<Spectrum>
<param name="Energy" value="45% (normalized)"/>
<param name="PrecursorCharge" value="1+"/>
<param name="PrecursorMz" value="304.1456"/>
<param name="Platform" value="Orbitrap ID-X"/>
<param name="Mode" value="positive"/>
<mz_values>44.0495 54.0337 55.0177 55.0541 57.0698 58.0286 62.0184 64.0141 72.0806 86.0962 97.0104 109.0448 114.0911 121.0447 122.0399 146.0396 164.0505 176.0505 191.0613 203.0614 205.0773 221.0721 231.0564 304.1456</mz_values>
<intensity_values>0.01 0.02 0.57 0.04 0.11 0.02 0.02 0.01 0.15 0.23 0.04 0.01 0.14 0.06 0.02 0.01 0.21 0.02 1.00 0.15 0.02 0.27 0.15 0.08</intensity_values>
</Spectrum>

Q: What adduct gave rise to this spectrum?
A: [M+H]+
Q: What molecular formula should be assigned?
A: C16H18FN3O2
Q: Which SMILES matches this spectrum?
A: C(C)(C)CNC(=O)Cn1cnc(-c2ccc(F)cc2)cc1=O
